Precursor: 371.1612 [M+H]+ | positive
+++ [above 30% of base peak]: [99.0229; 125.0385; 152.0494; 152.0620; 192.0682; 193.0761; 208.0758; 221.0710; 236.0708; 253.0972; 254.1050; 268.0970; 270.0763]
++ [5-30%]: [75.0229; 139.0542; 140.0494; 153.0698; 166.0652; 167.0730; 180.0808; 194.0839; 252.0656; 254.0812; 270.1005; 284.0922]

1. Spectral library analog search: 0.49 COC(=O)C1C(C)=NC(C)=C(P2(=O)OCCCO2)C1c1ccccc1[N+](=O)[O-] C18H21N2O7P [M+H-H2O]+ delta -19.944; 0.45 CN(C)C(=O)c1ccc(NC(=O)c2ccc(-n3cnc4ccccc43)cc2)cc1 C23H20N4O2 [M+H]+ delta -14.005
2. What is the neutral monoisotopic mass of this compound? 370.1529
3. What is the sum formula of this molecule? C20H22N2O5
4. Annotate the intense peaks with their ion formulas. 268.0970 C16H14NO3+; 253.0972 C15H13N2O2+; 236.0708 C15H10NO2+; 221.0710 C14H9N2O+; 208.0758 C14H10NO+
5. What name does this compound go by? Dehydronitrosonisoldipine
6. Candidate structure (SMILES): COC(=O)c1c(C)nc(C)c(C(=O)OCC(C)C)c1-c1ccccc1N=O
7. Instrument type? Orbitrap ID-X, MSn scans merged into one pseudo-MS2
8. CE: merged NCE 20/30/40/60
